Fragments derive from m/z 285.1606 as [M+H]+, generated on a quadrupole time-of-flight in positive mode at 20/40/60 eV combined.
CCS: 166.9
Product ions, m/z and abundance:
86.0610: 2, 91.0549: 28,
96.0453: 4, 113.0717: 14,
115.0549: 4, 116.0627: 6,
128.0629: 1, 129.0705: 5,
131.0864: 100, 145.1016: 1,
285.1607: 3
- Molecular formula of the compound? C17H20N2O2
- Assigned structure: Cc1noc(C)c1NC(=O)CC1CCCc2ccccc21
- Give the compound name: N-(3,5-dimethyl-1,2-oxazol-4-yl)-2-(1,2,3,4-tetrahydronaphthalen-1-yl)acetamide
